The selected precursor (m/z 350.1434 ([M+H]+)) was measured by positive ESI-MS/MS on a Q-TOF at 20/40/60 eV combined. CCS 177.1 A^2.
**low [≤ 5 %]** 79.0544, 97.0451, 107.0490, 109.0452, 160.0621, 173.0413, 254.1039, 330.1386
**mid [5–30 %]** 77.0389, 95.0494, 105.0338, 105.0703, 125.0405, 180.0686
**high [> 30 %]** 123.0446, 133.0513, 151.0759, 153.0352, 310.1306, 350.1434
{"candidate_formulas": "C16H17F2N5O2 (+3.1 ppm), C12H22F3NO7 (+3.7 ppm), C13H23F4NO3S (+7.6 ppm), C16H23N5S2 (-9.6 ppm); 63 CHNOPSFCl formulas within 10 ppm", "formula": "C16H17F2N5O2", "precursor_ion": "C16H18F2N5O2+", "diagnostic_ions": "77.0389 = phenyl", "smiles": "CCOc1cccc(CNc2ncnc3c2cnn3C)c1OC(F)F"}
